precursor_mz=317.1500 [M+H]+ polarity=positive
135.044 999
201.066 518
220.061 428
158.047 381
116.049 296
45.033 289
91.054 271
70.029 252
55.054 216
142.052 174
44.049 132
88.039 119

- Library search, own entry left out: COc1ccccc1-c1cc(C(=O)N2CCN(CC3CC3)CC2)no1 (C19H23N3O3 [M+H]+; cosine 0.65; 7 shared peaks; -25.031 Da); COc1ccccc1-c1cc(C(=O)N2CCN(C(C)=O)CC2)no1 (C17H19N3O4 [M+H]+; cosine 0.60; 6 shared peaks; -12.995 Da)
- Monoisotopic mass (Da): 316.1423
- Best-fit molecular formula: C17H20N2O4
- Which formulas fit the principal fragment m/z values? 201.066 C11H9N2O2+; 158.047 C9H6N2O+; 116.049 C8H6N+; 91.054 C7H7+; 45.033 C2H5O+
- Canonical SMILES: COc1ccccc1-c1cc(C(=O)N2CCOCCC2C)no1
- MS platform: Orbitrap ID-X
- Which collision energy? NCE 60%
